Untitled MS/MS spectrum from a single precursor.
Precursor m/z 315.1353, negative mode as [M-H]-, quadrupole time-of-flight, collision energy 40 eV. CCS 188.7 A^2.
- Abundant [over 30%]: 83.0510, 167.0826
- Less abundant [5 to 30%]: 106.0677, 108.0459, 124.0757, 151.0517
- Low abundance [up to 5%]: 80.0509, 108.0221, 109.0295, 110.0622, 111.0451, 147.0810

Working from [M-H]-: M = 315.1353 + 1.0073 = 316.1426 Da.
My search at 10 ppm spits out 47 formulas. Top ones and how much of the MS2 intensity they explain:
C17H20N2O4 +0.9 ppm, 100%
C10H20N8O2S -1.3 ppm, 100%
C14H21FN2O5 -2.8 ppm, 100%
C12H21ClN6O2 +3.6 ppm, 100%
Tie-break: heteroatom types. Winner C17H20N2O4 (+0.9 ppm, RDBE 9); runner-up C10H20N8O2S needs more element kinds.
How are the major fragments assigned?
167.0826 C8H11N2O2-, loss of C9H8O2
151.0517 C7H7N2O2-, loss of C10H12O2
124.0757 C7H10NO-, loss of C10H9NO3
108.0459 C6H6NO-, loss of C11H13NO3
106.0677 C7H8N-, loss of C10H11NO4
Substructures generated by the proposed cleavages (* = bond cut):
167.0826 *NC(=O)C(C)c1c(C)noc1C
124.0757 *C(C)c1c(C)noc1C
The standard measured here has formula C17H20N2O4 and structure Cc1cc(CNC(=O)C(C)c2c(C)noc2C)ccc1C(=O)O.
